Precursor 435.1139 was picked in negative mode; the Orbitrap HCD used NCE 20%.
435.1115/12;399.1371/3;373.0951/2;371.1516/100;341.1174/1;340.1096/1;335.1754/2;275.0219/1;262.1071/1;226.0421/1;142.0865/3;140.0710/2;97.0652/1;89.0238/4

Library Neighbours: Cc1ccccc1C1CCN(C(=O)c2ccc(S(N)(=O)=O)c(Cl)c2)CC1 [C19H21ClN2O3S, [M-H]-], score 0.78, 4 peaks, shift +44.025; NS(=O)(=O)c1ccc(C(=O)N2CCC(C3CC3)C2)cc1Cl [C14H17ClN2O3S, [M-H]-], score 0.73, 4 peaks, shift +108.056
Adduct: [M-H]-
Formula: C21H25ClN2O4S
Neutral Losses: ClH (hydrogen chloride) to 399.1371, O2S (sulfur dioxide) to 371.1516
Class: Fatty acids and conjugates
Smiles: CN1c2ccccc2C(NCCCCCCC(=O)O)c2ccc(Cl)cc2S1(=O)=O
Name: Tianeptine
